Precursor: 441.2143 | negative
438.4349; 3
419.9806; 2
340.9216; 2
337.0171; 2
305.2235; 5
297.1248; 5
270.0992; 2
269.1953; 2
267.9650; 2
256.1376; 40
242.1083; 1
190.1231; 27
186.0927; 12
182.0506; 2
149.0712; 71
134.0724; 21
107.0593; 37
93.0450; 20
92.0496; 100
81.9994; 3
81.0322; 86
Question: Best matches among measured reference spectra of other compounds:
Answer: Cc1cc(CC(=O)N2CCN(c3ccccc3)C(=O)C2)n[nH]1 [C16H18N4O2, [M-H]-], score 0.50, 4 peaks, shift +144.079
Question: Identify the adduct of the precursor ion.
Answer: [M+HCOO]-
Question: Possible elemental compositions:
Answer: C22H28N4O3 (-0.1 ppm), C12H26F2N10O3 (+0.9 ppm), C17H37ClN4S2 (+3.2 ppm), C15H25FN10O2 (+3.8 ppm), C18H36O7S (-5.2 ppm); 64 CHNOPSFCl formulas within 10 ppm
Question: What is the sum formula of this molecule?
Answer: C22H28N4O3
Question: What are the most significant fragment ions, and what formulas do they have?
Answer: 190.1231 C12H16NO-; 186.0927 C12H12NO-; 149.0712 C8H9N2O-; 134.0724 C7H8N3-; 93.0450 C5H5N2-; 92.0496 C6H6N-
Question: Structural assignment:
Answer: Cc1nnc(C23CCC2CCN3C(=O)c2ccc(C(=O)NCC(C)(C)C)cc2)o1
Question: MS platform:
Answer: Bruker timsTOF Pro 2
Question: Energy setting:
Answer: 60 eV
Question: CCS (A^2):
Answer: 208.5
